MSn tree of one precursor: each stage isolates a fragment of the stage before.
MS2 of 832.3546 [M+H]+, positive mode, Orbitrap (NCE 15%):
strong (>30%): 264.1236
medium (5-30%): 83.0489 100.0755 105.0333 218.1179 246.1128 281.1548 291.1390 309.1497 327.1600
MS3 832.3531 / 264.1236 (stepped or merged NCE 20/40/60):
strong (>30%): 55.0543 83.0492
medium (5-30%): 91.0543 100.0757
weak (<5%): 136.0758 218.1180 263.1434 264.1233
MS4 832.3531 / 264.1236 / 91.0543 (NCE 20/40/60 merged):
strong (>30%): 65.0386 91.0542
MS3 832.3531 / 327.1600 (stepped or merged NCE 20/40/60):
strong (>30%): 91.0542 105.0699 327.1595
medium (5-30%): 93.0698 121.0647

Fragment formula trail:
C45H54NO14+, minus C31H36O10 gives C14H18NO4+, minus C7H11NO4 gives C7H7+
C45H54NO14+, minus C25H31NO10 gives C20H23O4+
Formula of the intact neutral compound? C45H53NO14
What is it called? Cephalomannine
Identify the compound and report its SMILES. CC=C(C)C(=O)NC(c1ccccc1)C(O)C(=O)OC1CC2(O)C(OC(=O)c3ccccc3)C3C4(OC(C)=O)COC4CC(O)C3(C)C(=O)C(OC(C)=O)C(=C1C)C2(C)C
Genus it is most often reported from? Taxus
